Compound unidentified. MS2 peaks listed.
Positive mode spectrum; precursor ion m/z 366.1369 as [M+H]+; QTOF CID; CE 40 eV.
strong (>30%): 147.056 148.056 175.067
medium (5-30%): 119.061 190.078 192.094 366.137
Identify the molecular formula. C19H16FN5O2
Structure, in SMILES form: O=c1[nH]c2ccccc2n1CC(=O)NCc1ccc(-n2ccnc2)c(F)c1
